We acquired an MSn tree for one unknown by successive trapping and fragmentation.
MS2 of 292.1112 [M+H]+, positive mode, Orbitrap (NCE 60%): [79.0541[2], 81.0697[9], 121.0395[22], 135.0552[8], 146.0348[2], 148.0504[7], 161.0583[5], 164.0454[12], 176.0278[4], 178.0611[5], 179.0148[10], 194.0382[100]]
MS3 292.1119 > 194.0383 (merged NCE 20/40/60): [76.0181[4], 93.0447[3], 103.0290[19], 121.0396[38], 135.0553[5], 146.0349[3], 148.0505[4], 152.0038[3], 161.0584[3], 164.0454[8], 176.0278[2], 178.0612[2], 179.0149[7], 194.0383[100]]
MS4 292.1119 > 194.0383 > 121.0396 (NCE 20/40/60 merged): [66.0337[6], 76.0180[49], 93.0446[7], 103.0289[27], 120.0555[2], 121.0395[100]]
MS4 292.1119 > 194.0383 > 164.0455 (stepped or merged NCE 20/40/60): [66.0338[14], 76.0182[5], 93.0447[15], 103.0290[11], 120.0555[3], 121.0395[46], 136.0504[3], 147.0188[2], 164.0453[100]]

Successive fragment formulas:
C14H18N3O2S+ -(C6H10O)-> C8H8N3OS+
Question: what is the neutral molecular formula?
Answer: C14H17N3O2S
Question: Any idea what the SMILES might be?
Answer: CSc1ncc2ccc(=O)n(C3CCCC3(C)O)c2n1
Question: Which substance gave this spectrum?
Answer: 8-((1S,2S)-2-Hydroxy-2-methylcyclopentyl)-2-(methylthio)pyrido[2,3-d]pyrimidin-7(8H)-one
